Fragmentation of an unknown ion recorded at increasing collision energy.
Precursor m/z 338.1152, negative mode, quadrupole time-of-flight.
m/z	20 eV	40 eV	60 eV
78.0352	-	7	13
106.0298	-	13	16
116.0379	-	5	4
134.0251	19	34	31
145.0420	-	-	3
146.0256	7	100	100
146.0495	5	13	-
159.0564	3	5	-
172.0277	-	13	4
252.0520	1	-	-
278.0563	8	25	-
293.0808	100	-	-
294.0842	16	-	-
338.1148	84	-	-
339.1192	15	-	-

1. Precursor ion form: [M-H]-
2. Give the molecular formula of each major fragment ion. 278.0563 C15H8N3O3-; 172.0277 C9H4N2O2-; 146.0495 C8H6N2O-; 146.0256 C8H4NO2-; 134.0251 C7H4NO2-; 106.0298 C6H4NO-; 78.0352 C5H4N-
3. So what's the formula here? C18H17N3O4
4. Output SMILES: Cc1noc(-c2ccccc2C(=O)Nc2ccc(OCCO)cc2)n1
5. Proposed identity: N-[4-(2-hydroxyethoxy)phenyl]-2-(3-methyl-1,2,4-oxadiazol-5-yl)benzamide
